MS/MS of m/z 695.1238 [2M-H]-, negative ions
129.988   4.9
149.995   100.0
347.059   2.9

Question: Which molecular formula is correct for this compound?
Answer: C13H12F4N4OS
Question: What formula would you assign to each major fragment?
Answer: 149.995 C3H2F2N3S-; 129.988 C3HFN3S-
Question: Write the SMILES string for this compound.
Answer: CCC(NC(=O)Nc1nnc(C(F)F)s1)c1cc(F)ccc1F
Question: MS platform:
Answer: Bruker timsTOF Pro 2
Question: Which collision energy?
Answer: 60 eV
Question: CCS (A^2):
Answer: 252.8
